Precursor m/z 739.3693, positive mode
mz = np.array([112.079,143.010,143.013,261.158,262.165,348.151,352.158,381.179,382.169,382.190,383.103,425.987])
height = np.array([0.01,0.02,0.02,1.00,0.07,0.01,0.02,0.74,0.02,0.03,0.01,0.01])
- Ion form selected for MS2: [2M+Na]+
- Computed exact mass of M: 358.1893
- Molecular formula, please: C20H26N2O4
- Main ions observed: 381.179 C20H26N2NaO4+; 261.158 C13H22N2NaO2+
- Groups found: amide; phenol; benzene ring
- SMILES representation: O=C(c1ccccc1O)N1CCN(C(=O)C2CC2)C2(CCOCC2)CC1
- Which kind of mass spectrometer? Bruker timsTOF Pro 2
- CE: 60 eV
- Collision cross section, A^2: 259.0
